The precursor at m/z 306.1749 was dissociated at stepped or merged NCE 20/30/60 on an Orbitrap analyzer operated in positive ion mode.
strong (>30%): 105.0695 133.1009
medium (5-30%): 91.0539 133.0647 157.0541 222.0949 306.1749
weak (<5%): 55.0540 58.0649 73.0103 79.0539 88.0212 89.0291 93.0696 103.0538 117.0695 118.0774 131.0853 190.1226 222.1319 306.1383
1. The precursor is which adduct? [M+H]+
2. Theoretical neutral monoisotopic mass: 305.1674
3. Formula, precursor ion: C15H24N5S+
4. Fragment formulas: 157.0541 C5H9N4S+, 133.1009 C10H13+, 105.0695 C8H9+, 91.0539 C7H7+, 89.0291 C3H7NS+
5. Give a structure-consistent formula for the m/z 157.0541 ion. C5H9N4S+
6. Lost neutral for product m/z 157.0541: C10H15N
7. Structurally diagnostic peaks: 91.0539 = benzyl/tropylium
8. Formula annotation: C15H23N5S
9. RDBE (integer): 7
10. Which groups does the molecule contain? secondary amine, thioether, benzene ring
11. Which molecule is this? 3-[(1-methyl-1H-tetrazol-5-yl)sulfanyl]-N-[4-(propan-2-yl)benzyl]propan-1-amine
12. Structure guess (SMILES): CC(C)c1ccc(CNCCCSc2nnnn2C)cc1
